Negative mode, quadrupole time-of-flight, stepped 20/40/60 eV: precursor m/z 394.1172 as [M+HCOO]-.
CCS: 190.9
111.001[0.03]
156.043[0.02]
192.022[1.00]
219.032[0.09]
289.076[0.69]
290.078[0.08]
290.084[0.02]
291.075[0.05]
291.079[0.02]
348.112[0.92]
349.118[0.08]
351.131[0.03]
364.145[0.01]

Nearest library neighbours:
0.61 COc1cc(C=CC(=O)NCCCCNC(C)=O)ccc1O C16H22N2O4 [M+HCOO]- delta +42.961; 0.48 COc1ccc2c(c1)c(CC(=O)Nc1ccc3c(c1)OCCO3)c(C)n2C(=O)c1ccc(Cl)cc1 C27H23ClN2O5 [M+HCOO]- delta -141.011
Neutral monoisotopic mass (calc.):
349.1193
Possible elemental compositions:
C17H20ClN3O3 (-0.9 ppm), C18H15N5O3 (+4.3 ppm), C9H21ClFN5O6 (+7.3 ppm), C8H25ClN7O2PS (-7.6 ppm), C10H14F3N9O2 (-9.3 ppm); 78 CHNOPSFCl formulas within 10 ppm
What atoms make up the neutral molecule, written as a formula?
C17H20ClN3O3
Tentative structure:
NC(=O)CC1(O)CCCN(Cc2cc(-c3ccc(Cl)cc3)no2)C1
